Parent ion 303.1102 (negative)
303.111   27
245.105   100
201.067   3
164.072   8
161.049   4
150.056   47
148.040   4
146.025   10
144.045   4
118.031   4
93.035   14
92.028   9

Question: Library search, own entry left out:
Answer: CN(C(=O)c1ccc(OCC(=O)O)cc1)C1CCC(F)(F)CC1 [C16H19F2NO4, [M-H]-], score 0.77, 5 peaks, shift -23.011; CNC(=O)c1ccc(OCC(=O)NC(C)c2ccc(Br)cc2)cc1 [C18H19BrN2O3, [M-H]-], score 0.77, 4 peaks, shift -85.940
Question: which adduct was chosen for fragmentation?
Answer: [M-H]-
Question: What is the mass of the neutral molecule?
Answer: 304.1172
Question: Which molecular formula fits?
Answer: C14H16N4O4
Question: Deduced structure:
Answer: CN(Cc1cn(C)nn1)C(=O)c1cccc(OCC(=O)O)c1
Question: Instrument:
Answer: Bruker timsTOF Pro 2
Question: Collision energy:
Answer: 20/40/60 eV combined
Question: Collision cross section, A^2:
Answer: 166.6
